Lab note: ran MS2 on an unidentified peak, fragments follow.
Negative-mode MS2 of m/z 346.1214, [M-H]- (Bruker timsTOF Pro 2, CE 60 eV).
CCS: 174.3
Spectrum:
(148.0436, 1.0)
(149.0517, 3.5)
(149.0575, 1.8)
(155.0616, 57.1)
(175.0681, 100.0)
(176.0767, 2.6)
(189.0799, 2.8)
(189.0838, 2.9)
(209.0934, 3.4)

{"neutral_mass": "347.1281", "fragments": "175.0681 C10H8FN2-, 155.0616 C10H7N2-", "formula": "C17H18FN3O4", "rdbe": "10", "smiles": "Cc1nc2cc(F)cc(C(=O)N3CCOC(CC(=O)O)C3)c2nc1C"}
